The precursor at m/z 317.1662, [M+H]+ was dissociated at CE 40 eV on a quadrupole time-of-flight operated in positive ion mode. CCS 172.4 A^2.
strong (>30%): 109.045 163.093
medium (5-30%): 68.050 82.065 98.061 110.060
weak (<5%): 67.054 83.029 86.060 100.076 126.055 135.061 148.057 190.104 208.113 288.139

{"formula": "C18H21FN2O2", "smiles": "C1CCCC1(C(=O)NCc1c(C)noc1C)c1cccc(F)c1"}
